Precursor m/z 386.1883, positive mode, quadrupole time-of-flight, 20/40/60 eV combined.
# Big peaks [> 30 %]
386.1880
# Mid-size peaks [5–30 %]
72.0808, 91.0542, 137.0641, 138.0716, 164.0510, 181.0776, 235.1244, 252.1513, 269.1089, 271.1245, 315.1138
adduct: [M+H]+
neutral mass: 385.1802
precursor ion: C21H25FN3O3+
fragments: 271.1245 C16H16FN2O+, 235.1244 C13H16FN2O+, 91.0542 C7H7+
diagnostic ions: 91.0542 = benzyl/tropylium
formula: C21H24FN3O3
groups: carboxylic acid, amide, tertiary amine, aniline nitrogen, benzene ring, piperazine, aryl fluoride
smiles: C1CN(c2ccc(C(=O)NC(C(=O)O)c3ccccc3)cc2F)CCN1CC
